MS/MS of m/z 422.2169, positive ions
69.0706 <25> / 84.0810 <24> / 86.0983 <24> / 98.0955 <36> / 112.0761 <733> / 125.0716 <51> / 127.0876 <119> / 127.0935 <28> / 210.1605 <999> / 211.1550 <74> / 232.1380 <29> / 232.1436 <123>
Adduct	[M+Na]+
Neutral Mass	399.2270
Formula	C21H29N5O3
Fragments	232.1436 C13H18N3O+; 210.1605 C11H20N3O+; 127.0876 C6H11N2O+; 125.0716 C6H9N2O+; 112.0761 C6H10NO+
Diagnostic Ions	84.0810 = tetrahydropyridinium (piperidine type)
Smiles	COc1cc(-c2noc(CN3CCN(C(=O)N4CCCCC4)CC3)n2)ccc1C
Instrument	Bruker timsTOF Pro 2
Collision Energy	40 eV
Ccs	210.3
